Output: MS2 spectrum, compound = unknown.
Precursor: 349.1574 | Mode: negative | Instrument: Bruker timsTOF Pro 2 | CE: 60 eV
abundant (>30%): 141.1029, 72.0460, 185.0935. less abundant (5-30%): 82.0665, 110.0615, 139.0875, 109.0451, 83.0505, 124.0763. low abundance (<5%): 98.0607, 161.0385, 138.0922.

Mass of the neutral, [M-H]- basis: 349.1574 + 1.0073 = 350.1647 Da
Accurate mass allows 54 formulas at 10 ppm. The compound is C18H23FN2O4 (+1.4 ppm, 8 rings plus double bonds).
Identify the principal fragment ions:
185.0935 C8H13N2O3-, loss of C10H9FO
141.1029 C7H13N2O-, loss of C11H9FO3
139.0875 C7H11N2O-, loss of C11H11FO3
124.0763 C7H10NO-, loss of C11H12FNO3
110.0615 C6H8NO-, loss of C12H14FNO3
109.0451 C7H6F-, loss of C11H16N2O4
83.0505 C5H7O-, loss of C13H15FN2O3
82.0665 C5H8N-, loss of C13H14FNO4
72.0460 C3H6NO-, loss of C15H16FNO3
The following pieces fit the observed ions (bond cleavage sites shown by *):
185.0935 *N1CC(C(=O)NC)CCC1C(=O)O
141.1029 *C1CCC(C(=O)NC)CN1*
139.0875 *C1CCC(C(=O)NC)CN1*
110.0615 *CCC(C*)C(=O)NC
The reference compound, CNC(=O)C1CCC(C(=O)O)N(C(=O)CCCc2ccc(F)cc2)C1, has the formula C18H23FN2O4.
